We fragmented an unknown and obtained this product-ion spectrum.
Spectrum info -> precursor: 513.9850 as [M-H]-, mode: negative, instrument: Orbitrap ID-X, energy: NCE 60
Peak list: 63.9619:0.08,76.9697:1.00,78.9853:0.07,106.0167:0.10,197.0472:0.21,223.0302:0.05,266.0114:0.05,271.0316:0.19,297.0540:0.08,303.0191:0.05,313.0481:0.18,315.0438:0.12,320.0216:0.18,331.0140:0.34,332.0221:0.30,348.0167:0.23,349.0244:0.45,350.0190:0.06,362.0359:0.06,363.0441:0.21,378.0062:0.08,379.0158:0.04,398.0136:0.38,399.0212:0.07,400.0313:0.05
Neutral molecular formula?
C20H13Cl2F2N3O5S
Compound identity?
Oglemilast
Output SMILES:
c12cc(NS(C)(=O)=O)ccc1oc1c(OC(F)F)ccc(C(=O)Nc3c(Cl)cncc3Cl)c12
